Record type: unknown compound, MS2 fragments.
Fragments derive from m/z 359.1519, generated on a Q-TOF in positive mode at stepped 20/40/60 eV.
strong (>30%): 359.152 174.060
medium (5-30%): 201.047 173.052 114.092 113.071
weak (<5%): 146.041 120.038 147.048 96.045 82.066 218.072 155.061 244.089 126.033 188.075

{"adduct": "[M+H]+", "formula": "C18H19FN4O3", "smiles": "COCC1(C(N)=O)CCCN1C(=O)c1ccc(-c2cncnc2)cc1F"}
